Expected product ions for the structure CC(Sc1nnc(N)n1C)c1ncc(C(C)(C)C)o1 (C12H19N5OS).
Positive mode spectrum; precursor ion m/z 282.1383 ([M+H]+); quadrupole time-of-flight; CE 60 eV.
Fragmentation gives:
- STRONG (over 30%): 80.051 [C5H6N+]; 82.066 [C5H8N+]; 94.066 [C6H8N+]; 95.073 [C6H9N+]; 108.081 [C7H10N+]
- MEDIUM (5 to 30%): 68.051 [C4H6N+]; 77.039; 91.055; 93.071; 98.097 [C6H12N+]; 110.097 [C7H12N+]; 131.040 [C3H7N4S+]
- WEAK (up to 5%): 67.042 [C4H5N+]; 79.055; 81.071; 89.018; 92.049 [C6H6N+]; 93.058 [C6H7N+]; 152.108 [C9H14NO+]
CCS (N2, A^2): 169.4
